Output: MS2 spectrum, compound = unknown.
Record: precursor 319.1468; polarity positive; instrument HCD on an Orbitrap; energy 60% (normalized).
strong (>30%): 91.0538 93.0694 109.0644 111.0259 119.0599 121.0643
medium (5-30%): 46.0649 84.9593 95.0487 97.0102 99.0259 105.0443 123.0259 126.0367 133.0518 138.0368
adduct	[M+H]+
formula	C17H22N2O2S
smiles	Cc1ccccc1OCC(=O)NCC(c1cccs1)N(C)C
